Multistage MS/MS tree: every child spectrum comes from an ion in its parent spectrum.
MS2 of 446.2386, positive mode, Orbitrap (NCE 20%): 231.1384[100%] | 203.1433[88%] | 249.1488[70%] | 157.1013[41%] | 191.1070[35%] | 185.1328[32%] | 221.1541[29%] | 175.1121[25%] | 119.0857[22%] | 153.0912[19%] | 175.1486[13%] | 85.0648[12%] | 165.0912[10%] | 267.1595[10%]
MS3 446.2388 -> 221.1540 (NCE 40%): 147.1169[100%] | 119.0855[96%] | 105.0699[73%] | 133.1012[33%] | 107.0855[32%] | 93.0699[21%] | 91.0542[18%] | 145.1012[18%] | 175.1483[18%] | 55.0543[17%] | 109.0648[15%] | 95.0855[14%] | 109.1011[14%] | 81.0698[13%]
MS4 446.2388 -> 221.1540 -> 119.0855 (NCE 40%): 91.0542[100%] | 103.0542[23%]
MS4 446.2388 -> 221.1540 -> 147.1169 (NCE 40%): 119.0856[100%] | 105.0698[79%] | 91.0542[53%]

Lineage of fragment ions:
C21H36NO9+ -(C7H15NO7)-> C14H21O2+ -(C5H10O2)-> C9H11+
C21H36NO9+ -(C7H15NO7)-> C14H21O2+ -(C3H6O2)-> C11H15+
1. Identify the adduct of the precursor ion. [M+NH4]+
2. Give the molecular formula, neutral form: C21H32O9
3. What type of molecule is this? Lipids and lipid-like molecules > Prenol lipids > Terpene glycosides
4. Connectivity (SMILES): C12C(O)CC(C)(C=C)C(C(C)=COC3OC(CO)C(O)C(O)C3O)C1OC(=O)C2C
